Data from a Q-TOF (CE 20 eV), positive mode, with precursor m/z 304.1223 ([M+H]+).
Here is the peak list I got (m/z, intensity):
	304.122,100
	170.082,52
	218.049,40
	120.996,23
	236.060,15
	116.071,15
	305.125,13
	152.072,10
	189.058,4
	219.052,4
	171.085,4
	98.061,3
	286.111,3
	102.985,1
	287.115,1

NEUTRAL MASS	303.1140
FRAGMENTS	218.049 C8H12NO4S+, 170.082 C8H12NO3+, 120.996 C3H5O3S+
FORMULA	C13H21NO5S
GROUPS	carboxylic acid; amide; pyrrolidine
SMILES	O=C(O)C1CCN(C(=O)CCS(=O)(=O)C2CCCC2)C1
